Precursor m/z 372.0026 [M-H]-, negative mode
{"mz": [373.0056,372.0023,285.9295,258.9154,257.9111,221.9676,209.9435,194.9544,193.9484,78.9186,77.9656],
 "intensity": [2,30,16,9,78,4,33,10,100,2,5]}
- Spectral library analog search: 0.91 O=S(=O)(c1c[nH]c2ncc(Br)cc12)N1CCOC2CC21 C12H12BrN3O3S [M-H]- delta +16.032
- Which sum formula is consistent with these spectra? C13H16BrN3O3S
- Key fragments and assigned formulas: 285.9295 C8H5BrN3O2S-, 257.9111 C7H3BrN2O2S-, 193.9484 C7H3BrN2-
- Enter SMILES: [nH]1cc(S(=O)(=O)N2CC(C)(OCC)C2)c2cc(Br)cnc12
- Putative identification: 1-({5-bromo-1H-pyrrolo[2,3-b]pyridin-3-yl}sulfonyl)-3-ethoxy-3-methylazetidine
- MS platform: Bruker timsTOF Pro 2
- CE: 40 eV
- CCS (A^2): 169.6
